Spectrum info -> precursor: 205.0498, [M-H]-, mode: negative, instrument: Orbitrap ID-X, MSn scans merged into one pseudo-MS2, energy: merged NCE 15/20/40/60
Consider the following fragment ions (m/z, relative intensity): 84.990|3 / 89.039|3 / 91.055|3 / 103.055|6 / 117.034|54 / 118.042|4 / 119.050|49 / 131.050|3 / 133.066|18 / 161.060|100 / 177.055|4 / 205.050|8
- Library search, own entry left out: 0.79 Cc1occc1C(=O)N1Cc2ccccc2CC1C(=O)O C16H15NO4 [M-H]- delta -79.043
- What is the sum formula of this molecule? C11H10O4
- Peak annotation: 161.060 C10H9O2-; 119.050 C8H7O-; 117.034 C8H5O-
- Assigned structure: COc1cccc2c(C)c(C(=O)O)oc12
